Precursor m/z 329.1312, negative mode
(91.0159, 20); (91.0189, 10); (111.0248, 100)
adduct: [M-H]-
neutral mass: 330.1380
formula: C18H19FN2O3
rdbe: 10
name: 2-fluoro-6-hydroxy-N-{3-[(morpholin-4-yl)methyl]phenyl}benzamide
smiles: C1CN(Cc2cccc(NC(=O)c3c(O)cccc3F)c2)CCO1
instrument: Bruker timsTOF Pro 2
collision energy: 60 eV
ccs: 197.0
